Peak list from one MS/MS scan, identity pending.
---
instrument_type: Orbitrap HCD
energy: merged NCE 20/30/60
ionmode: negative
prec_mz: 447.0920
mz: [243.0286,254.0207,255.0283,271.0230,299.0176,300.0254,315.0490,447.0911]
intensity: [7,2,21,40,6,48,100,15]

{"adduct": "[M-H]-", "formula": "C21H20O11", "np_class": "Shikimates and Phenylpropanoids / Flavonoids / Flavonols", "groups": "phenol; alcohol; methoxy; glycoside; benzene ring", "smiles": "COc1c(-c2ccc(O)c(OC3OCC(O)C(O)C3O)c2)oc2cc(O)cc(O)c2c1=O", "name": "Quercetin 3-methyl ether 3'-xyloside"}
